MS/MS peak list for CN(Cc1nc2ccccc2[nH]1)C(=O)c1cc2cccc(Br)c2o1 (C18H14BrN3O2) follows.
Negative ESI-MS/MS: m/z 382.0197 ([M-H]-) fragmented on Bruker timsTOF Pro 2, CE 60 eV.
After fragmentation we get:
#mz  I(rel)
78.920  1.00
142.040  0.08
194.945  0.18
CCS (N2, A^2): 185.7
